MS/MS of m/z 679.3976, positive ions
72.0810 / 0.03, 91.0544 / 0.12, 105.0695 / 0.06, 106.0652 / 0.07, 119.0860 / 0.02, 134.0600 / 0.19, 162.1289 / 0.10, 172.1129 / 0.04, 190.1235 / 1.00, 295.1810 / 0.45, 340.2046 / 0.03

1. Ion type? [2M+H]+
2. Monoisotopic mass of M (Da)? 339.1947
3. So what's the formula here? C20H25N3O2
4. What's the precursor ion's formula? C40H51N6O4+
5. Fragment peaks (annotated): 295.1810 C19H23N2O+, 190.1235 C12H16NO+, 172.1129 C12H14N+, 162.1289 C11H16N+, 134.0600 C8H8NO+, 106.0652 C7H8N+, 105.0695 C8H9+, 91.0544 C7H7+
6. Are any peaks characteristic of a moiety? 91.0544 = benzyl/tropylium
7. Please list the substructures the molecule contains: amide; secondary amine; benzene ring
8. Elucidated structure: CCC(C)NC(=O)c1ccc(CNC(C(N)=O)c2ccccc2)cc1
9. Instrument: Bruker timsTOF Pro 2
10. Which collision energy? 60 eV
11. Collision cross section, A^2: 267.5
